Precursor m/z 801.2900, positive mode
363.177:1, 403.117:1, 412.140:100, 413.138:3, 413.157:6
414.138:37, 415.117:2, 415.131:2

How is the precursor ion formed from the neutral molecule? [2M+Na]+
If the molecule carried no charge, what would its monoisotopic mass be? 389.1506
So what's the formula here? C20H24ClN3O3
Instrument: Bruker timsTOF Pro 2
Energy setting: 20 eV
CCS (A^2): 271.0
